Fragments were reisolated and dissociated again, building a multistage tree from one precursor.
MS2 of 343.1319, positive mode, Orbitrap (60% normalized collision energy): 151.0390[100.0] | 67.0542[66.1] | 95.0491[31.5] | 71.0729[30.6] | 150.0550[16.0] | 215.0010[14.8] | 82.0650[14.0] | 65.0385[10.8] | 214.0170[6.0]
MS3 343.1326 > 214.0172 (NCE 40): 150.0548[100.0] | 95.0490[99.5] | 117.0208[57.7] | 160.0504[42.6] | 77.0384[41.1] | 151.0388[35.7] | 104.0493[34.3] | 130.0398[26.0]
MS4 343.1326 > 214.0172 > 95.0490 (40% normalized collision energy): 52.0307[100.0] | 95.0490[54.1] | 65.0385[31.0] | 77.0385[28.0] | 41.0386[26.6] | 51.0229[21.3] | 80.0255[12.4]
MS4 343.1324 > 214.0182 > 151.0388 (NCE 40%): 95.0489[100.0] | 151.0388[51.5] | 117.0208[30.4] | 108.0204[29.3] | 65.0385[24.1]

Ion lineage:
C15H23N2O5S+ -(C7H15NO)-> C8H8NO4S+ -(C2HNO3S)-> C6H7O+
C15H23N2O5S+ -(C7H15NO)-> C8H8NO4S+ -(HNOS)-> C8H7O3+
adduct: [M+H]+
formula: C15H22N2O5S
smiles: N(C)(C)C1CC(CNS(=O)(=O)c2cc(OC)ccc2C(=O)O)C1
